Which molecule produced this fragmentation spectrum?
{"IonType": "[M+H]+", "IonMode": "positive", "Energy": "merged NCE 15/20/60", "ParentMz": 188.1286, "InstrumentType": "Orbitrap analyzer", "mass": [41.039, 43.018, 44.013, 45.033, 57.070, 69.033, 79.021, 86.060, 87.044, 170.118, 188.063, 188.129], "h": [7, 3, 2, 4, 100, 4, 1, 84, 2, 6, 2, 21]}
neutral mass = 187.1208
precursor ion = C9H18NO3+
fragments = 86.060 C4H8NO+, 57.070 C4H9+, 41.039 C3H5+
diagnostic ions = 57.070 = butyl cation
formula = C9H17NO3
rdbe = 2
class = Carboxylic acids and derivatives / Amino acids, peptides, and analogues
groups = carboxylic acid, amide
name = Pivagabine
smiles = CC(C)(C)C(=O)NCCCC(=O)O
